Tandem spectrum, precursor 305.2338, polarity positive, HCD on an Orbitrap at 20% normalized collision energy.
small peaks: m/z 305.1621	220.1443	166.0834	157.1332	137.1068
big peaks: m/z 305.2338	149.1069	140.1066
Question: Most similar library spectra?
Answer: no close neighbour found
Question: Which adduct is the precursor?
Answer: [M+H]+
Question: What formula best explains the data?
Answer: C17H28N4O
Question: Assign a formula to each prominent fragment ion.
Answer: 149.1069 C9H13N2+; 140.1066 C8H14NO+
Question: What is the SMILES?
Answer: Cc1nc(CNC(=O)C2CCN(C)C(C)C2)c2n1CCCC2
